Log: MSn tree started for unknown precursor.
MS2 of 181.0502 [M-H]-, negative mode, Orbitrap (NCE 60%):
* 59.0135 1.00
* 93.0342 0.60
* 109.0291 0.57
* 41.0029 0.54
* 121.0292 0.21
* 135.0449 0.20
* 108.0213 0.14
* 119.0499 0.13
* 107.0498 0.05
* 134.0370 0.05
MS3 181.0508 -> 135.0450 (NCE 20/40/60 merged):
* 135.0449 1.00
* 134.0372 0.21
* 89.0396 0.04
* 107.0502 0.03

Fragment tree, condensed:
C9H9O4- -(CH2O2)-> C8H7O2-
1. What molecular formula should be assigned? C9H10O4
2. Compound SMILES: O=C(O)CCc1ccc(O)c(O)c1
3. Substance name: Dihydrocaffeic acid
